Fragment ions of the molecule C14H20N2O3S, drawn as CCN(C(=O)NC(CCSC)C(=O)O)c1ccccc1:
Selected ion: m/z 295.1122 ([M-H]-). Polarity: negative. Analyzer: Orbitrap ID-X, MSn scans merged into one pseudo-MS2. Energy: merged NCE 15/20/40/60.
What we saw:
40.019 26 C2H2N-
41.998 232 CNO-
46.996 999 CH3S-
82.029 22 C4H4NO-
83.014 43 C4H3O2-
126.019 89 C5H4NO3-
131.017 90 C5H7O2S-
174.022 788 C6H8NO3S-
295.110 21 C14H19N2O3S-
